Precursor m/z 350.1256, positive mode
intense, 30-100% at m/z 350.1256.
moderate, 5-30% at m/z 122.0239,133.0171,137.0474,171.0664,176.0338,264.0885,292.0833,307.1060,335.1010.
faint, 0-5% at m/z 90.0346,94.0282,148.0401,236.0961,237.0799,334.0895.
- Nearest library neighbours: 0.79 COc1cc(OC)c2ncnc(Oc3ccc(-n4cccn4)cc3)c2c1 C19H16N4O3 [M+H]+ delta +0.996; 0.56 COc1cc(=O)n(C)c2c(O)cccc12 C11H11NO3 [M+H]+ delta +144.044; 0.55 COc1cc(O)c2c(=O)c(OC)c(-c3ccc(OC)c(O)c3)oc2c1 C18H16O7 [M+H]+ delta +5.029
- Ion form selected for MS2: [M+H]+
- Formula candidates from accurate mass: C18H15N5O3 (+2.4 ppm), C17H20ClN3O3 (-2.9 ppm), C9H22Cl2FN7O2 (-3.7 ppm), C17H19NO7 (+6.2 ppm), C13H23F4NOS2 (+7.5 ppm); 78 CHNOPSFCl formulas within 10 ppm
- Predicted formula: C18H15N5O3
- What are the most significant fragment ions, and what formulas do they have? 335.1010 C17H13N5O3+, 292.0833 C15H10N5O2+, 176.0338 C9H6NO3+
- What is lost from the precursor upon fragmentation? CH3 (a methyl radical) to 335.1010
- 2D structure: COc1cc(OC)c2ncnc(Oc3ccc(-n4cncn4)cc3)c2c1
- Which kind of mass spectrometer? Bruker timsTOF Pro 2
- CE: 20/40/60 eV combined
- Collision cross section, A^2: 189.0
